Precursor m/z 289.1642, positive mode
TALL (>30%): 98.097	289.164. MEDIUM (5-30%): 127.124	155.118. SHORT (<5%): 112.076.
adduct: [M+Na]+
formula: C13H22N4O2
smiles: CCCc1nc(CN(C)C2(C(N)=O)CCCC2)no1
instrument: Bruker timsTOF Pro 2
collision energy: 20/40/60 eV combined
ccs: 169.2
